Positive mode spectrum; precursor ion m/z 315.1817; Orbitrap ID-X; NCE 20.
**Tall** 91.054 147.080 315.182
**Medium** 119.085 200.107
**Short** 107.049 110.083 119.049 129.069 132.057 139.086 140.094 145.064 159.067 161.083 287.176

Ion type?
[M+H]+
Which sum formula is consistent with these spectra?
C17H22N4O2
Give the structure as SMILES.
C1COCCN1Cc1cn(Cc2ccccc2OC2CC2)nn1
